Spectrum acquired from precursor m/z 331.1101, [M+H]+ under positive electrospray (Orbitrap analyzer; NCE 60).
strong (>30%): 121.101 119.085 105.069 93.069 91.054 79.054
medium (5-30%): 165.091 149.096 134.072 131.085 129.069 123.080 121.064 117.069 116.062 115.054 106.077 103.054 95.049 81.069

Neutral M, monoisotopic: 330.1038. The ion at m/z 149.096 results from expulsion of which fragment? C7H6N2O2S. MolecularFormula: C17H18N2O3S. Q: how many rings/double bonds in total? 10. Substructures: methoxy, benzene ring, imidazole. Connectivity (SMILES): COc1c(C)cc(S(=O)(=O)n2cnc3ccccc32)c(C)c1C.
